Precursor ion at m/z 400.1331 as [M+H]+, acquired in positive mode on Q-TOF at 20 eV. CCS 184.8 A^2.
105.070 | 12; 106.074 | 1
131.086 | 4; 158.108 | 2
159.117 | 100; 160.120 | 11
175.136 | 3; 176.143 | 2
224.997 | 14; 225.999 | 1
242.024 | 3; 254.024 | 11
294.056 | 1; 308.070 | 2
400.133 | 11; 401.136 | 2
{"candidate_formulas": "C20H21N3O4S (+1.4 ppm), C12H26ClN7O2S2 (-4.9 ppm), C17H17N7O5 (-8.3 ppm); 146 CHNOPSFCl formulas within 10 ppm", "formula": "C20H21N3O4S", "smiles": "Cc1ccc(C2CCCCN2S(=O)(=O)c2ccc3[nH]c(=O)[nH]c(=O)c3c2)cc1"}
